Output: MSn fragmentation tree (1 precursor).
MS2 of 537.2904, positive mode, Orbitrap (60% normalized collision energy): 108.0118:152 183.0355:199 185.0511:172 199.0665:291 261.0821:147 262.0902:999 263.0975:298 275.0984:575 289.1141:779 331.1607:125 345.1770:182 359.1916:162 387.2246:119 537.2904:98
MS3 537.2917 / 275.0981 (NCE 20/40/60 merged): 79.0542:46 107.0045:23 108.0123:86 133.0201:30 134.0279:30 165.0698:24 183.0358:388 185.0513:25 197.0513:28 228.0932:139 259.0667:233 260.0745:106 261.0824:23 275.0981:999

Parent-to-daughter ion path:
C36H42O2P+, minus C17H26O2 gives C19H16P+
ADDUCT: [M]+
FORMULA: C36H42O2P+
SMILES: CC1=C(C)C(=O)C(CCCCCCCCCC[P+](c2ccccc2)(c2ccccc2)c2ccccc2)=CC1=O
NAME: SKQ-1 ion
